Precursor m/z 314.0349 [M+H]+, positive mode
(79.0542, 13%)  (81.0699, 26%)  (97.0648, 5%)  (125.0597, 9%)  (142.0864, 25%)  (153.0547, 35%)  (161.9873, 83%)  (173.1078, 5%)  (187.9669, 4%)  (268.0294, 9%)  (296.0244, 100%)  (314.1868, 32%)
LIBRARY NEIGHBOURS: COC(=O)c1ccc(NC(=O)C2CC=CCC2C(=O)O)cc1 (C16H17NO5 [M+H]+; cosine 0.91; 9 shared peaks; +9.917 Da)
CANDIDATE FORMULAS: C14H13Cl2NO3 (+1.2 ppm), C9H12FNO8S (+2.7 ppm), C11H9F2N5S2 (+2.8 ppm), C10H5F6N3O2 (-3.1 ppm), C9H6F2N7O2P (-4.0 ppm); 38 CHNOPSFCl formulas within 5 ppm
FORMULA: C14H13Cl2NO3
INSTRUMENT: Orbitrap ID-X
COLLISION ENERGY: NCE 20
